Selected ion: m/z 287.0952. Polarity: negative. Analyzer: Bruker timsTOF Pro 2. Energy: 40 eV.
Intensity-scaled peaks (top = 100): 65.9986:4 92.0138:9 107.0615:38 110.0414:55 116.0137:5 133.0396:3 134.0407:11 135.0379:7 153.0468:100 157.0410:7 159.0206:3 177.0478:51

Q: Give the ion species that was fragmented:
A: [M-H]-
Q: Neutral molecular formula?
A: C14H13FN4O2
Q: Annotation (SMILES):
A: c1(C(=O)Nc2ccc(C(N)=O)c(F)c2)cc(C2CC2)[nH]n1
